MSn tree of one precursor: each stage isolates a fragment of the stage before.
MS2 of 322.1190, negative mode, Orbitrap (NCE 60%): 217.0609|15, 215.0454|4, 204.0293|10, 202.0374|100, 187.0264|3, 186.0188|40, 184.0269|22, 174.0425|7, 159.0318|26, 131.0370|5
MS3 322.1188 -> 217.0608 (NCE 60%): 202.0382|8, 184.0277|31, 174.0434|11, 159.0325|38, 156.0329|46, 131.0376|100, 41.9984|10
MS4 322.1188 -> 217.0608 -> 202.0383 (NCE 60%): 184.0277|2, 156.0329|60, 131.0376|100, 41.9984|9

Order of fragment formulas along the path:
C18H16N3O3- -(C7H7N)-> C11H9N2O3- -(CH3)-> C10H6N2O3-
1. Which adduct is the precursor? [M-H]-
2. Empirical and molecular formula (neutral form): C18H17N3O3
3. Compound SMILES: c1(=O)c(C(=O)NCCc2ccccn2)c[nH]c2cc(OC)ccc12
